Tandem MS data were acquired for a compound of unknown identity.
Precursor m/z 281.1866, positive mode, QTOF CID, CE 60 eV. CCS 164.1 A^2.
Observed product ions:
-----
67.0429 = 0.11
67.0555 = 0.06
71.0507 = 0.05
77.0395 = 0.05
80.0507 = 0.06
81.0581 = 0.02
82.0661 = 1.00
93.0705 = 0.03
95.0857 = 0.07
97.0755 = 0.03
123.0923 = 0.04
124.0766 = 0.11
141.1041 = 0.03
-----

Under [M+H]+, neutral M equals 281.1866 - 1.0073 = 280.1793 Da.
Considering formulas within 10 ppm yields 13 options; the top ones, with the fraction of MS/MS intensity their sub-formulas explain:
C8H24N8OS -0.2 ppm, 83%
C15H24N2O3 +2.3 ppm, 100%
C9H25N6O2P +5.9 ppm, 83%
C13H21FN6 -6.6 ppm, 95%
C8H21FN8O2 +7.8 ppm, 86%
C13H21FN6 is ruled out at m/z 71.0507, a fragment that C15H24N2O3 explains as C4H7O+.
Best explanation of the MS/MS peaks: C15H24N2O3 (+2.3 ppm, RDBE 5).
Given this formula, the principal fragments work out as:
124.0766 C7H10NO+, loss of C8H15NO2
95.0857 C7H11+, loss of C8H14N2O3
82.0661 C5H8N+, loss of C10H17NO3
80.0507 C5H6N+, loss of C10H19NO3
71.0507 C4H7O+, loss of C11H18N2O2
67.0555 C5H7+, loss of C10H18N2O3
67.0429 C4H5N+, loss of C11H20NO3
Cleaved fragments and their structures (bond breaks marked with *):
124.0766 *CCc1c(C)noc1C
71.0507 *COC(*)CC
The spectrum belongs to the C15H24N2O3 compound CCC1OCCCC1C(=O)NCCc1c(C)noc1C.
